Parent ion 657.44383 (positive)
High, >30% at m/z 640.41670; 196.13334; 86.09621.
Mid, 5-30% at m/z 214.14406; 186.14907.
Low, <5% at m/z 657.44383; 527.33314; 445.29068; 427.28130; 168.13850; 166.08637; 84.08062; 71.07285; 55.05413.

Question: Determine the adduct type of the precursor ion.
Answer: [M+NH4]+
Question: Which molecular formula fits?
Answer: C33H57N3O9
Question: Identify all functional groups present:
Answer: lactone, lactam
Question: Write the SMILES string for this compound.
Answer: CC(C)C1OC(=O)C(C(C)C)N(C)C(=O)C(C(C)C)OC(=O)C(C(C)C)N(C)C(=O)C(C(C)C)OC(=O)C(C(C)C)N(C)C1=O
Question: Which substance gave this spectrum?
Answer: Enniatin B
Question: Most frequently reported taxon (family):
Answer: Nectriaceae
Question: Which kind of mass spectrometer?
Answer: Orbitrap ID-X
Question: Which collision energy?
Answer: merged NCE 15/20/60
